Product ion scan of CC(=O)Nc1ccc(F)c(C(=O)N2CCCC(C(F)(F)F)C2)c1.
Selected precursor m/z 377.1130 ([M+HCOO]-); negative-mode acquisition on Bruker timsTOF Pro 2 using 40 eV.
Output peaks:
152.052|9% [C8H7FNO-], 229.077|7%, 249.084|10%, 289.094|8%, 289.099|12%, 311.100|16% [C15H14F3N2O2-], 311.104|14%, 331.108|100% [C15H15F4N2O2-]
Ion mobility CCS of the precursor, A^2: 177.8
